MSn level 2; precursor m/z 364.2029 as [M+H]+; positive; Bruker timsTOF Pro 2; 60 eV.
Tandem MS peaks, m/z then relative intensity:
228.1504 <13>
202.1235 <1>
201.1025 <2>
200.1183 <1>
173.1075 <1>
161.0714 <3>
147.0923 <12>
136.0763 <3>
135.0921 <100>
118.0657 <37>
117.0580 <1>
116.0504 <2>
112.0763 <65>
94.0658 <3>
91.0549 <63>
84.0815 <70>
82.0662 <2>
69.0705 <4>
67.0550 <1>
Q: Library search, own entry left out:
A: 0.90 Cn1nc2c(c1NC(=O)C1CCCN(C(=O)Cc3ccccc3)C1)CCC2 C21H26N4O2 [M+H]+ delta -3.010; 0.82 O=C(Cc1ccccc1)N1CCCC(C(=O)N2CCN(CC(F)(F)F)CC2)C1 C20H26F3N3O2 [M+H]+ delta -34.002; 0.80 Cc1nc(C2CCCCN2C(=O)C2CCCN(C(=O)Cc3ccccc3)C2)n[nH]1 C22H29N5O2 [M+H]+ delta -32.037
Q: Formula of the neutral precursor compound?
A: C22H25N3O2
Q: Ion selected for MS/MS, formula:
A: C22H26N3O2+
Q: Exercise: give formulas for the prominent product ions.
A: 135.0921 C8H11N2+; 112.0763 C6H10NO+; 84.0815 C5H10N+
Q: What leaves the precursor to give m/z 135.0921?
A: C14H15NO2
Q: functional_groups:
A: amide, benzene ring, pyridine, piperidine
Q: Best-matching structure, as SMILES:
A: O=C(Nc1cc2c(cn1)CCC2)C1CCCN(C(=O)Cc2ccccc2)C1
Q: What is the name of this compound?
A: N-{5H,6H,7H-cyclopenta[c]pyridin-3-yl}-1-(2-phenylacetyl)piperidine-3-carboxamide
